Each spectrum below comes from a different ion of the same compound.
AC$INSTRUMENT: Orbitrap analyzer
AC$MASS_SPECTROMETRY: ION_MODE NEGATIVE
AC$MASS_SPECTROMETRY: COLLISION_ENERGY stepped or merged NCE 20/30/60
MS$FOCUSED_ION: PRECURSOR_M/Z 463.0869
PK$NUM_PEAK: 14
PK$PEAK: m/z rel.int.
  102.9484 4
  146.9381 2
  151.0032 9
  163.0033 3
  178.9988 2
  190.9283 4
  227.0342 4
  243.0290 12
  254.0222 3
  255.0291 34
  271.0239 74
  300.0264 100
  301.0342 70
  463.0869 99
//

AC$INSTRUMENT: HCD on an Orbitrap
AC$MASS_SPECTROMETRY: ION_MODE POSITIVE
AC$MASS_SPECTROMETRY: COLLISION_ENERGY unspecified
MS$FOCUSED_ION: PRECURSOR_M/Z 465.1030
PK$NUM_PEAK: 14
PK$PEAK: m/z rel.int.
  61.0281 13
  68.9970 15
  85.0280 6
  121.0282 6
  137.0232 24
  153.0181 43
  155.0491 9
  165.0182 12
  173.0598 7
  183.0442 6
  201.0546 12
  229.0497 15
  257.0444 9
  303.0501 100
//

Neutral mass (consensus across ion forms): 464.0942 from 463.0869 as [M-H]-, 464.0957 from 465.1030 as [M+H]+
Identify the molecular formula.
C21H20O12
Identify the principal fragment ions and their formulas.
from the [M+H]+ precursor, 303.0501 C15H11O7+; 165.0182 C8H5O4+; 153.0181 C7H5O4+; 68.9970 C3HO2+; 61.0281 C2H5O2+
Enter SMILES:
O=c1c(OC2OC(CO)C(O)C(O)C2O)c(-c2ccc(O)c(O)c2)oc2cc(O)cc(O)c12
